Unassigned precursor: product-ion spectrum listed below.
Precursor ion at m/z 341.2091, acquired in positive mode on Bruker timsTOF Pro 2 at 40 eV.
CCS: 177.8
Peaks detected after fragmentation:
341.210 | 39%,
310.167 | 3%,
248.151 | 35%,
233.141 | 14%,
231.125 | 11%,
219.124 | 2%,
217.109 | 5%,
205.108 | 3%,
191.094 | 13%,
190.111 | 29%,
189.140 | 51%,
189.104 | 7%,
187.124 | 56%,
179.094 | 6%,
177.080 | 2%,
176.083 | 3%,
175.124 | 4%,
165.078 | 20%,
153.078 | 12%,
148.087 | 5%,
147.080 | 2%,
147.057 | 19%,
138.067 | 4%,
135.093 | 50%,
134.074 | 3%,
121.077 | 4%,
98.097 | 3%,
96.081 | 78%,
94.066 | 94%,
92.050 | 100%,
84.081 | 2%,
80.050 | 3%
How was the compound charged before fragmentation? [M+H]+. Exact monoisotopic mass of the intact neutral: 340.2012. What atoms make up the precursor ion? C18H25N6O+. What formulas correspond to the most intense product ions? 248.151 C12H18N5O+, 190.111 C9H12N5+, 189.140 C12H17N2+, 187.124 C12H15N2+, 135.093 C8H11N2+, 96.081 C6H10N+, 94.066 C6H8N+, 92.050 C6H6N+. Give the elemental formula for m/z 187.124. C12H15N2+. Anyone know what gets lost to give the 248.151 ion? C6H7N. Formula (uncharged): C18H24N6O. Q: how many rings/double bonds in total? 10. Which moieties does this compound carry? amide, tertiary amine, aniline nitrogen, pyridine, piperidine. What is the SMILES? CNC(=O)c1ccc(NCC2CCCN(Cc3cccnc3)C2)nn1. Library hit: N-methyl-6-[({1-[(pyridin-3-yl)methyl]piperidin-3-yl}methyl)amino]pyridazine-3-carboxamide.
